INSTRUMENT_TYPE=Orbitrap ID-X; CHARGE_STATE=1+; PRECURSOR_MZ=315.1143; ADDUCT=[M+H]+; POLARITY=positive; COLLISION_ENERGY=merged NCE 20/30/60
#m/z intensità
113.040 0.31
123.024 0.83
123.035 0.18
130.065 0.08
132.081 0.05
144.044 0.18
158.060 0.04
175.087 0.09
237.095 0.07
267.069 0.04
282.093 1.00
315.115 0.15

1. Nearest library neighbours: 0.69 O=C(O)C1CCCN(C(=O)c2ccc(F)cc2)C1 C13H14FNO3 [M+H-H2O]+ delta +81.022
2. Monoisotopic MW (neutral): 314.1067
3. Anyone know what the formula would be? C17H15FN2O3
4. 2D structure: Cn1cc(C=CC(=O)c2cccc(F)c2)cc1C=CC(=O)NO
